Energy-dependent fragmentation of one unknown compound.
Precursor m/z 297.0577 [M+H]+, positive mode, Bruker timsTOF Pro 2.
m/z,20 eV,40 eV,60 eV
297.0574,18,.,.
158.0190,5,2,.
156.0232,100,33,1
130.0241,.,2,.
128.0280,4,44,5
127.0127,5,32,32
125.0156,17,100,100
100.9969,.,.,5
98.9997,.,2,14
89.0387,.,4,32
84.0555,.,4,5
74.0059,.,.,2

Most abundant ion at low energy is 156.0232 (C5H6N3OS+); at high energy it is 125.0156 (C7H6Cl+).
- For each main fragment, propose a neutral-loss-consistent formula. 156.0232 C5H6N3OS+, 128.0280 C4H6N3S+, 125.0156 C7H6Cl+, 89.0387 C7H5+
- Formula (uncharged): C12H13ClN4OS
- Report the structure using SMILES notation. Cn1cnnc1SCC(=O)NCc1ccc(Cl)cc1
